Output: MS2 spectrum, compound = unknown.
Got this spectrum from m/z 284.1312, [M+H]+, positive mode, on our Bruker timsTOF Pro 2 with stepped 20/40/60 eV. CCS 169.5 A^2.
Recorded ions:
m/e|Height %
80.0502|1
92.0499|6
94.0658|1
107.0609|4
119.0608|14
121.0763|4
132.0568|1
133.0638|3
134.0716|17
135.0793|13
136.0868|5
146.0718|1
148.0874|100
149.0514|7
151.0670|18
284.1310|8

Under [M+H]+, neutral M equals 284.1312 - 1.0073 = 283.1239 Da.
Neutral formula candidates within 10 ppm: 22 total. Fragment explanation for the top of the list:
C12H15F2N5O -1.9 ppm, 97%
C15H14FN5 +2.1 ppm, 96%
C14H19ClFN3 -4.3 ppm, 96%
Coverage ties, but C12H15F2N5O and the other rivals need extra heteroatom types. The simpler C15H14FN5 is right (+2.1 ppm; RDBE 11).
Assigned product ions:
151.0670 C8H8FN2+, loss of C7H7N3
149.0514 C8H6FN2+, loss of C7H9N3
148.0874 C8H10N3+, loss of C7H5FN2
136.0868 C7H10N3+, loss of C8H5FN2
135.0793 C7H9N3+, loss of C8H6FN2
134.0716 C7H8N3+, loss of C8H7FN2
119.0608 C7H7N2+, loss of C8H8FN3
107.0609 C6H7N2+, loss of C9H8FN3
92.0499 C6H6N+, loss of C9H9FN4
The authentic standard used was 4-fluoro-2-({5H,6H,7H,8H-pyrido[3,4-d]pyrimidin-7-yl}methyl)-1H-1,3-benzodiazole, C15H14FN5, SMILES Fc1cccc2[nH]c(CN3CCc4cncnc4C3)nc12.
